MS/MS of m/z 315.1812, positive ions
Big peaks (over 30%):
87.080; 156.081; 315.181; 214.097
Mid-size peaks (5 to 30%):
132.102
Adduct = [M+H]+
Formula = C17H22N4O2
Fragments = 132.102 C6H14NO2+; 87.080 C5H11O+
Smiles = COCC(C)(C)C(=O)N1CCc2c(nnn2-c2ccccc2)C1
Instrument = Orbitrap ID-X
Collision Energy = NCE 20
